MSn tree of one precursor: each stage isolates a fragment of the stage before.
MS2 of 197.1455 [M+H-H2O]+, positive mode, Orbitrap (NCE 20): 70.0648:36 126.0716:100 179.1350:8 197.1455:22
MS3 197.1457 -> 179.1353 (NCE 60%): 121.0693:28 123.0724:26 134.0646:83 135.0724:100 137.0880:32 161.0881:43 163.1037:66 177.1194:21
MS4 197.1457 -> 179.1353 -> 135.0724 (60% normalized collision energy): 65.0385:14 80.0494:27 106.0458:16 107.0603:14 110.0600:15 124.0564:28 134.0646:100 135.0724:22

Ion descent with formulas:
C9H18BN2O2+ -(H2O)-> C9H16BN2O+ -(C3H8)-> C6H8BN2O+
Formula: C9H19BN2O3
Name: Talabostat
Smiles: CC(C)C(N)C(=O)N1CCCC1B(O)O
